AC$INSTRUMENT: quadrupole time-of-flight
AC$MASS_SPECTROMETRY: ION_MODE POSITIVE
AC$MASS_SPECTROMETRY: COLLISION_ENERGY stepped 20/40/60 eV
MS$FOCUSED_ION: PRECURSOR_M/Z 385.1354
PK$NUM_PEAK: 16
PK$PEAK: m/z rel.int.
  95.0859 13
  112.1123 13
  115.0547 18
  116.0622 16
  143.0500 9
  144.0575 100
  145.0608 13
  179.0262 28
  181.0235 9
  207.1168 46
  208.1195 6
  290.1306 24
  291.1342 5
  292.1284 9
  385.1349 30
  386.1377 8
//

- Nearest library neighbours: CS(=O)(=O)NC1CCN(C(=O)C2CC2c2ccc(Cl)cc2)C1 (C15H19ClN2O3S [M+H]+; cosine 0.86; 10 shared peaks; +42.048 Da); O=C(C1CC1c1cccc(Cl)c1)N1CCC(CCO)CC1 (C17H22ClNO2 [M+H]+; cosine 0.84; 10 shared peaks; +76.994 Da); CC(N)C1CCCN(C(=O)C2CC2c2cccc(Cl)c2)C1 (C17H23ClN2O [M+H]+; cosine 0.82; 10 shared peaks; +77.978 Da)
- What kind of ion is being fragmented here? [M+H]+
- Give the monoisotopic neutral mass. 384.1274
- Possible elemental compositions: C18H25ClN2O3S (+1.8 ppm), C14H24ClF2N4O2P (-3.2 ppm), C11H22ClFN8O2S (+5.8 ppm), C20H23ClF2O3 (-5.9 ppm), C9H24ClF2N6O4P (+7.3 ppm); 134 CHNOPSFCl formulas within 10 ppm
- Chemical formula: C18H25ClN2O3S
- Detected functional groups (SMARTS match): amide, sulfonamide, benzene ring, aryl chloride
- Structural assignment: CS(=O)(=O)NC1CCCCC1CNC(=O)C1CC1c1ccc(Cl)cc1
